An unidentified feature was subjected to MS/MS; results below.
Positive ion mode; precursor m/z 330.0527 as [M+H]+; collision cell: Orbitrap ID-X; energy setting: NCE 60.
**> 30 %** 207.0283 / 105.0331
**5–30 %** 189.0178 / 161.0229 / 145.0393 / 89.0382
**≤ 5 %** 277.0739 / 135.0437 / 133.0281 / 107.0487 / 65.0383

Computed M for [M+H]+: 330.0527 - 1.0073 = 329.0454
A 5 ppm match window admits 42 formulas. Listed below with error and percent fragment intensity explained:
C17H12ClNO4 -0.2 ppm, 97%
C12H9F2N3O6 -1.6 ppm, 99%
C15H8FN3O5 +1.9 ppm, 99%
C17H12ClNO4 and C12H9F2N3O6 explain the fragments about equally well. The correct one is C17H12ClNO4 (-0.2 ppm, RDBE 12).
Key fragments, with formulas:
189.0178 C10H5O4+, loss of C7H8ClN
161.0229 C9H5O3+, loss of C8H8ClNO
89.0382 C7H5+, loss of C10H8ClNO4
Solution: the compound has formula C17H12ClNO4 and SMILES c1(NC(=O)c2cc3ccc(O)cc3oc2=O)cc(Cl)ccc1C.
